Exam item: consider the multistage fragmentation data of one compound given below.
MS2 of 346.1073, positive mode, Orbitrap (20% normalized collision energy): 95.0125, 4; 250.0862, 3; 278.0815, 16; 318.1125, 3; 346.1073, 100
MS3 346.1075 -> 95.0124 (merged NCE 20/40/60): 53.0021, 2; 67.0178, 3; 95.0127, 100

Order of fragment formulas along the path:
C21H16NO4+ -(C16H13NO2)-> C5H3O2+
ADDUCT	[M+H]+
FORMULA	C21H15NO4
SMILES	Cc1cc(NC(=O)c2ccco2)ccc1-c1cc2ccccc2oc1=O
